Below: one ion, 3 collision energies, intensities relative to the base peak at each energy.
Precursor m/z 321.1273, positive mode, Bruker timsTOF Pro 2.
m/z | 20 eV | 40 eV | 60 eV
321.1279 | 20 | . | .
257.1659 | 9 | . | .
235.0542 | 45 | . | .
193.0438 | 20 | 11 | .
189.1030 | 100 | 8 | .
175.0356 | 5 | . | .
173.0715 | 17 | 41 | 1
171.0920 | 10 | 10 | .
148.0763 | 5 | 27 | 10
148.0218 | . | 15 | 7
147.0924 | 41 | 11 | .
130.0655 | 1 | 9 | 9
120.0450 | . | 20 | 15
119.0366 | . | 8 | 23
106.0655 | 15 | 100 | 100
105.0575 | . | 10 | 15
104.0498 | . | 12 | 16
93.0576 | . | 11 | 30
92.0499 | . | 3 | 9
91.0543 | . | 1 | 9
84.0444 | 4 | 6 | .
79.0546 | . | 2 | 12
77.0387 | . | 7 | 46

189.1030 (C11H13N2O+) is most intense at low collision energy but is overtaken by 106.0655 (C7H8N+) at high collision energy.
ADDUCT: [M+H]+
FRAGMENTS: 235.0542 C11H11N2O2S+; 189.1030 C11H13N2O+; 173.0715 C10H9N2O+; 171.0920 C11H11N2+; 148.0763 C9H10NO+; 147.0924 C9H11N2+; 120.0450 C7H6NO+; 119.0366 C7H5NO+
FORMULA: C16H20N2O3S
SMILES: N#CCCN(C(=O)CS(=O)(=O)C1CCCC1)c1ccccc1
